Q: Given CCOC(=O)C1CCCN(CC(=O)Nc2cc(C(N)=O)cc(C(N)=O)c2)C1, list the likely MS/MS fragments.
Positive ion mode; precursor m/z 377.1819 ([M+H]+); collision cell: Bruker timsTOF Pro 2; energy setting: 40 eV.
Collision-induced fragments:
major (30-100%) | 142.087 [C7H12NO2+] / 170.118 [C9H16NO2+]
moderate (5-30%) | 99.045 [C5H7O2+] / 124.076 [C7H10NO+] / 127.076 [C7H11O2+]
minor (0-5%) | 96.081 [C6H10N+] / 152.071 [C8H10NO2+]
CCS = 200.3
